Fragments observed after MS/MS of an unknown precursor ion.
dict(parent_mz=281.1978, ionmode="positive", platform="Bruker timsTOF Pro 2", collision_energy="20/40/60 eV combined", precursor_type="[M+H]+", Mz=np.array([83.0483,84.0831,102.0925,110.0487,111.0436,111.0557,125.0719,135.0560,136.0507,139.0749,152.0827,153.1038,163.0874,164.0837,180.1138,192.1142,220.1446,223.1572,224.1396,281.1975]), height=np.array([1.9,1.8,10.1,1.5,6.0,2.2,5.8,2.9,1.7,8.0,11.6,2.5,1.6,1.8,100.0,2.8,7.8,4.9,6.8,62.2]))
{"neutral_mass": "280.1899", "formula": "C14H24N4O2", "groups": "alcohol, tertiary amine, piperazine", "smiles": "CCn1ccnc(N2CC(C)N(CCO)C(C)C2)c1=O"}
